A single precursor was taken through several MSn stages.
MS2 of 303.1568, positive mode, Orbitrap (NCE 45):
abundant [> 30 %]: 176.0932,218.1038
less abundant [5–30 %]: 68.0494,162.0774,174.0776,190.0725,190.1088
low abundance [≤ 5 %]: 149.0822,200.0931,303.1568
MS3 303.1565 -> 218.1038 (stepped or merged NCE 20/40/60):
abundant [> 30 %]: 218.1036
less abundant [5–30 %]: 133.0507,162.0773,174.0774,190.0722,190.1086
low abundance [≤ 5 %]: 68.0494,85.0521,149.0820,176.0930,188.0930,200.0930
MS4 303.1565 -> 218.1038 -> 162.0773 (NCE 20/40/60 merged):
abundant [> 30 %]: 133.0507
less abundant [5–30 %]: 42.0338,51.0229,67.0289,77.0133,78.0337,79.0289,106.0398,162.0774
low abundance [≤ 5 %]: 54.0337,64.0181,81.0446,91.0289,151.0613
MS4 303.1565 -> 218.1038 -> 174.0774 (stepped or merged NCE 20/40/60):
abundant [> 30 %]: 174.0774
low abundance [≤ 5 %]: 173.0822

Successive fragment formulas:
C14H19N6O2+ -(C4H7NO)-> C10H12N5O+ -(C3H4O)-> C7H8N5+
C14H19N6O2+ -(C4H7NO)-> C10H12N5O+ -(C2H4O)-> C8H8N5+
- In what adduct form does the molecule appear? [M+H]+
- What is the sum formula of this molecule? C14H18N6O2
- Canonical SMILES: Cn1ncc2c(N3CCOC(C(=O)NC4CC4)C3)ncnc21
